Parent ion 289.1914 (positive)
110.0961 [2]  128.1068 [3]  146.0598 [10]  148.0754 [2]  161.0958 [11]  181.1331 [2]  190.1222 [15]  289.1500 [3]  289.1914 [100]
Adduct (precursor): [M+H]+. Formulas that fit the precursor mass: C10H24N8S (-1.2 ppm), C17H24N2O2 (+1.2 ppm), C14H25FN2O3 (-2.8 ppm), C12H25ClN6 (+4.2 ppm), C15H29O3P (-4.5 ppm); 6 CHNOPSFCl formulas within 5 ppm. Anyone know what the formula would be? C17H24N2O2. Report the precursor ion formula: C17H25N2O2+. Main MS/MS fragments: 146.0598 C9H8NO+. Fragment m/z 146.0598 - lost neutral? C8H17NO. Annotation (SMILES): CCCC1(CO)CCN(C(=O)c2cccnc2C2CC2)C1. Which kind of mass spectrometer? Orbitrap ID-X. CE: NCE 20%.
